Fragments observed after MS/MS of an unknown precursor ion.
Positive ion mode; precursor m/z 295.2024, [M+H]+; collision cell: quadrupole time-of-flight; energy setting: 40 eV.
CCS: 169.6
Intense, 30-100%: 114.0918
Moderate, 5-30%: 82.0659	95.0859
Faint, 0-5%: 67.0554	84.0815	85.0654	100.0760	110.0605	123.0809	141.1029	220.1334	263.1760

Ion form [M+H]+; neutral M computed as 295.2024 - 1.0073 = 294.1951.
There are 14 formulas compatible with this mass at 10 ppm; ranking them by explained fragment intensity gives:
C16H26N2O3 +2.7 ppm, 87%
C10H27N6O2P +6.2 ppm, 85%
C9H23FN8O2 +7.9 ppm, 85%
We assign C16H26N2O3, which fits the MS/MS peaks best (+2.7 ppm; RDBE = 5).
What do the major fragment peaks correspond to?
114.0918 C6H12NO+, loss of C10H15NO2
100.0760 C5H10NO+, loss of C11H17NO2
95.0859 C7H11+, loss of C9H16N2O3
82.0659 C5H8N+, loss of C11H19NO3
Bond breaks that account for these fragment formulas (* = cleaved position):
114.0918 *N1CCCC1(*)COC
95.0859 *CC1=CCCCC1
The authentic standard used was 1-[2-(cyclohex-1-en-1-yl)acetyl]-2-(methoxymethyl)-N-methylpyrrolidine-2-carboxamide, C16H26N2O3, SMILES CNC(=O)C1(COC)CCCN1C(=O)CC1=CCCCC1.
